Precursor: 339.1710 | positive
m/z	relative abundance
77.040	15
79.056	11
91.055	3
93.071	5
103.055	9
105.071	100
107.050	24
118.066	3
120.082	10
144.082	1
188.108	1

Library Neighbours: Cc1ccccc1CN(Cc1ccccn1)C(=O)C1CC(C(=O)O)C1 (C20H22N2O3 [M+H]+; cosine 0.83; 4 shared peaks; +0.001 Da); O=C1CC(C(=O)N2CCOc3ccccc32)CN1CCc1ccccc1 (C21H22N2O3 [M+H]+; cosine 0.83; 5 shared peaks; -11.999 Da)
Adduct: [M+H]+
Candidate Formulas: C12H24ClFN6O2 (+1.2 ppm), C20H22N2O3 (+2.0 ppm), C10H20F2N8O3 (+3.2 ppm), C18H21F3N2O (+9.2 ppm), C10H26N8OS2 (-10.0 ppm); 46 CHNOPSFCl formulas within 10 ppm
Formula: C20H22N2O3
Diagnostic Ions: 91.055 = benzyl/tropylium; 77.040 = phenyl
Smiles: O=C(Cc1ccccc1O)NCc1ccccc1CN1CCCC1=O
Name: 2-(2-hydroxyphenyl)-N-({2-[(2-oxopyrrolidin-1-yl)methyl]phenyl}methyl)acetamide
Instrument: Bruker timsTOF Pro 2
Collision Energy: 60 eV
Ccs: 179.4
